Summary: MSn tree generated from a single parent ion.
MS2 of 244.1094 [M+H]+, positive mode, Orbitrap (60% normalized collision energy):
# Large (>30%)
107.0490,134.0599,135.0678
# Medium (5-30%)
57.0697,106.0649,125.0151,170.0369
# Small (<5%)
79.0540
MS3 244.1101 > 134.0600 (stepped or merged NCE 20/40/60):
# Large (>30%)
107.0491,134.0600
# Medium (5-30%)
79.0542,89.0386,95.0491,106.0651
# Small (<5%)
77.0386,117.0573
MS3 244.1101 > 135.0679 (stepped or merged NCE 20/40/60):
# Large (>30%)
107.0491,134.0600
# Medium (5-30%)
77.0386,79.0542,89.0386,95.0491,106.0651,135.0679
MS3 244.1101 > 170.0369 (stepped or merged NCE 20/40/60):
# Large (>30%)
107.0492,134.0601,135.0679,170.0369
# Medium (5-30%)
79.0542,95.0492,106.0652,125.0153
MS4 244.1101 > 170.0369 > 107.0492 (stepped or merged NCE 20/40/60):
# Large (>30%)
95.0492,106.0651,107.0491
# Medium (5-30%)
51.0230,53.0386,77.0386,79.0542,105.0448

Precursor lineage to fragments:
C12H19ClNO2+ -(C4H11ClO)-> C8H8NO+
C12H19ClNO2+ -(C4H10ClO)-> C8H9NO+
C12H19ClNO2+ -(C4H10O)-> C8H9ClNO+ -(CH2ClN)-> C7H7O+
Identify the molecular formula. C12H18ClNO2. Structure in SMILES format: CC(C)(C)NCC(O)c1ccc(O)cc1Cl. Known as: Hoku-81.
